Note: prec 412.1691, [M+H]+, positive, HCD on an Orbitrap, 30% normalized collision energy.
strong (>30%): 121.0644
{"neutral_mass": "411.1617", "candidate_formulas": "C22H25N3O3S (+0.4 ppm), C16H31Cl2N5OS (-2.0 ppm), C13H26ClN7O6 (-3.6 ppm), C12H26FN9O2S2 (-4.1 ppm), C15H27F5NO4P (+5.0 ppm); 67 CHNOPSFCl formulas within 5 ppm", "formula": "C22H25N3O3S", "fragments": "121.0644 C8H9O+", "smiles": "COc1ccc(CN2C(=O)CSC2=NN=C(C)c2ccc(OC(C)C)cc2)cc1"}
